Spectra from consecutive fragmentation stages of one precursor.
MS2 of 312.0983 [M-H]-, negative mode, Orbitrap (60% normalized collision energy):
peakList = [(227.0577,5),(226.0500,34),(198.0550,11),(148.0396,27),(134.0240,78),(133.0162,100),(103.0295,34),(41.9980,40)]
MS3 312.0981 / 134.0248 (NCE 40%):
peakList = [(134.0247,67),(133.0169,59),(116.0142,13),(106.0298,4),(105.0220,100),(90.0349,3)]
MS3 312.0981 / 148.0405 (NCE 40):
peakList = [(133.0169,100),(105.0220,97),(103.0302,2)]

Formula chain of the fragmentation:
C16H14N3O4-, minus C8H8N2O2 gives C8H6NO2-
FORMULA	C16H15N3O4
SMILES	N(N=Cc1ccc(OC(C)=O)c(OC)c1)C(=O)c1ccncc1
